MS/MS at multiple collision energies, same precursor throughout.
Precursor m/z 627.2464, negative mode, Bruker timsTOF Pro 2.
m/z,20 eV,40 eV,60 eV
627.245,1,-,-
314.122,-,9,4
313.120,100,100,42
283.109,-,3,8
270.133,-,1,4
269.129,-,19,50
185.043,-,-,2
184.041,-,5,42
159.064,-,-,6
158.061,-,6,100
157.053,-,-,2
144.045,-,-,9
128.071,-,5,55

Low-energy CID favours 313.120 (C17H17N2O4-), whereas high-energy CID favours 158.061 (C10H8NO-).
Adduct: [2M-H]-
Fragments: 313.120 C17H17N2O4-; 269.129 C16H17N2O2-; 184.041 C11H6NO2-; 158.061 C10H8NO-; 128.071 C6H10NO2-
Formula: C17H18N2O4
Name: 3-methyl-1-[2-(4-oxo-1,4-dihydroquinolin-1-yl)acetyl]pyrrolidine-3-carboxylic acid
Smiles: c1ccc2c(=O)ccn(CC(=O)N3CCC(C)(C(=O)O)C3)c2c1
